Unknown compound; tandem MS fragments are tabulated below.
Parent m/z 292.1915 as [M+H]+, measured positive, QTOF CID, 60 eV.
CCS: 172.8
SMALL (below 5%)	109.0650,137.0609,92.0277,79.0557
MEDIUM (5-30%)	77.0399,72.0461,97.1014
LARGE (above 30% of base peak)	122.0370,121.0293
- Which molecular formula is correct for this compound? C17H25NO3
- Compound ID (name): 3-(2-methoxyphenoxy)-N-(2-methylcyclohexyl)propanamide
- Translate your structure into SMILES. COc1ccccc1OCCC(=O)NC1CCCCC1C
